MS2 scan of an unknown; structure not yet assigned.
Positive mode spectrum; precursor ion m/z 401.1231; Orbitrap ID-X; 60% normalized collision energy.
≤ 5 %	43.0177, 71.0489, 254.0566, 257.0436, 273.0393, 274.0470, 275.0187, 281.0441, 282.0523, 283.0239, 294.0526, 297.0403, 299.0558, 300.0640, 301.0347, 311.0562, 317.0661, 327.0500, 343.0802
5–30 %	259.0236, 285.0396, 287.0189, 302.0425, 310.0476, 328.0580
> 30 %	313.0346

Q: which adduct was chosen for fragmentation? [M+H]+
Top-ranked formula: C21H20O8
Compound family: Organoheterocyclic compounds > Benzopyrans > 1-benzopyrans
Can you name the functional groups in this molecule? phenol, methoxy, benzene ring
Structure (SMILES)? COc1c2c(c(O)c3c(=O)c4c(OC)c(O)ccc4oc13)C1CCCC(C)(O2)O1
